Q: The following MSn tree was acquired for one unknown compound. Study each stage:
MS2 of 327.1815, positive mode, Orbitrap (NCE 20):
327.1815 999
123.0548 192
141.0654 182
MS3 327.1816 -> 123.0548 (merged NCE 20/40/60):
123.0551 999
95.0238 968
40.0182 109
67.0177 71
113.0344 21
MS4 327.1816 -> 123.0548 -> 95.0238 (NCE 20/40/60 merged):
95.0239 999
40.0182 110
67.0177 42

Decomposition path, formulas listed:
C18H23N4O2+ -(C12H16N2O)-> C6H7N2O+ -(C2H4)-> C4H3N2O+
Q: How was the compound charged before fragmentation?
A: [M+H]+
Q: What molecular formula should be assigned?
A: C18H22N4O2
Q: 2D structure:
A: O=C1CCc2cc(NC(=O)c3ccn(CC)n3)ccc2N1CCC
Q: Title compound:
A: 1-ETHYL-N-(2-OXO-1-PROPYL-1,2,3,4-TETRAHYDROQUINOLIN-6-YL)-1H-PYRAZOLE-3-CARBOXAMIDE
